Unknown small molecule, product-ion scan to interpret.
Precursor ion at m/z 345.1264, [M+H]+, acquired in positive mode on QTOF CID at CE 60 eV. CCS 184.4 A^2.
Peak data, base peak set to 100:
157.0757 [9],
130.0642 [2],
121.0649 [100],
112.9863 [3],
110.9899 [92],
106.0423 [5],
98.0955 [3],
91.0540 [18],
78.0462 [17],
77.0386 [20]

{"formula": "C18H20N2O3S", "smiles": "c1cc(CNC(=O)C2CCCN2C(=O)c2cccs2)ccc1OC"}
